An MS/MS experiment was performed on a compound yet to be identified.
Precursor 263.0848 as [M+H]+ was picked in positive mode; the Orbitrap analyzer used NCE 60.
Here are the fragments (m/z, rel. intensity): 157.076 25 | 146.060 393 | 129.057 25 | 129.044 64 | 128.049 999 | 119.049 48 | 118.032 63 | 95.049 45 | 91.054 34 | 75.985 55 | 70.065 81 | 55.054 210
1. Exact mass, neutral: 262.0776
2. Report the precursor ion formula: C13H15N2O2S+
3. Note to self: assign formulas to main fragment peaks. 128.049 C9H6N+; 70.065 C4H8N+; 55.054 C4H7+
4. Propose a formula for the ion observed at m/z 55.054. C4H7+
5. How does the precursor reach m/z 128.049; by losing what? C4H9NO2S
6. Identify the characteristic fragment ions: 70.065 = pyrrolinium (proline/pyrrolidine immonium)
7. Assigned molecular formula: C13H14N2O2S
8. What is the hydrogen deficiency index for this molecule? 8
9. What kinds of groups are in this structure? sulfonamide; benzene ring; pyridine; pyrrolidine
10. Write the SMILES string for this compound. O=S(=O)(c1ccc2ccccc2n1)N1CCCC1
